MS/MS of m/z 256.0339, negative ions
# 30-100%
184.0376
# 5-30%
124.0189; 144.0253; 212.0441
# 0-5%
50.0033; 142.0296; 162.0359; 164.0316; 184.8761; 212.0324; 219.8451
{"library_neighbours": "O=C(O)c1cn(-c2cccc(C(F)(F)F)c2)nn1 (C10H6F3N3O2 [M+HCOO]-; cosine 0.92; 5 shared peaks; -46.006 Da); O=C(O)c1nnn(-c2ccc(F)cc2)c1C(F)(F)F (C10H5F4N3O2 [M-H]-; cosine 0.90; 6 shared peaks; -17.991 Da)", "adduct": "[M-H]-", "neutral_mass": "257.0412", "candidate_formulas": "C10H6F3N3O2 (-0.1 ppm), C15H9ClFN (+1.6 ppm), C12H10ClF2NO (-2.8 ppm), C6H13FN3O3PS (+4.9 ppm); 17 CHNOPSFCl formulas within 5 ppm", "formula": "C10H6F3N3O2", "neutral_losses": "CO2 (carbon dioxide) to 212.0441", "rdbe": "8", "groups": "carboxylic acid; benzene ring; trifluoromethyl", "smiles": "O=C(O)c1nnn(-c2ccccc2)c1C(F)(F)F", "instrument": "Orbitrap ID-X, MSn scans merged into one pseudo-MS2", "collision_energy": "stepped or merged NCE 15/20/40/60"}
